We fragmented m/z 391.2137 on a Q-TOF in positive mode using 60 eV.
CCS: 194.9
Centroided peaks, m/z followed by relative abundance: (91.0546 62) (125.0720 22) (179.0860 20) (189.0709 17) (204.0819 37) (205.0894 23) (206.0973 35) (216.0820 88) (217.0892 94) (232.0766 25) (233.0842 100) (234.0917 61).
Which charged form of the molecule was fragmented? [M+H]+. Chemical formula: C23H26N4O2. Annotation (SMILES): CNC(=O)CN1CCN(C(=O)c2cc3ccccc3n2Cc2ccccc2)CC1.
